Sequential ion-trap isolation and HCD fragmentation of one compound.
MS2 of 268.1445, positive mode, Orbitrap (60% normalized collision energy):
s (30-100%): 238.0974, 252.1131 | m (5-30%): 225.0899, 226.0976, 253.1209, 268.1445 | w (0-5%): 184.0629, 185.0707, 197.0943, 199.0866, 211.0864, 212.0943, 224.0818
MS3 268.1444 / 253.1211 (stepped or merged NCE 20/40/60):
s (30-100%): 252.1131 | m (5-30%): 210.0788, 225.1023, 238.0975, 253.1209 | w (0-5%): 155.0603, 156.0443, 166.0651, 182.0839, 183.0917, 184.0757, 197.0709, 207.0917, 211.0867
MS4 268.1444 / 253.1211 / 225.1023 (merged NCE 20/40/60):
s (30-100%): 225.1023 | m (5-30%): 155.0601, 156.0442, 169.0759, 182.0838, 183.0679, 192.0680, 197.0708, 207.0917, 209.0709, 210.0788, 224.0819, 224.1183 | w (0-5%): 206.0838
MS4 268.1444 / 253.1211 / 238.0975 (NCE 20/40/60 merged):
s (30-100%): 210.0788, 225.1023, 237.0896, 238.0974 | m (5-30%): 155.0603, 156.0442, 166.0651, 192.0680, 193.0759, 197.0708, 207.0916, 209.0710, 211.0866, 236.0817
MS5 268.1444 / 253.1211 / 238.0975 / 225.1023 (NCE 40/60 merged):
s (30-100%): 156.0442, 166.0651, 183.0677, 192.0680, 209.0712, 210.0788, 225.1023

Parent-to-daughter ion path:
C16H18N3O+, minus CH3 gives C15H15N3O+, minus CH2N gives C14H13N2O+
C16H18N3O+, minus CH3 gives C15H15N3O+, minus CH3 gives C14H12N3O+
Question: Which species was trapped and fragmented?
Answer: [M+H]+
Question: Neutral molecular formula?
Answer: C16H17N3O
Question: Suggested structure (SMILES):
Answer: CC(C)c1cc(-c2cncn2C)c2cccc(O)c2n1
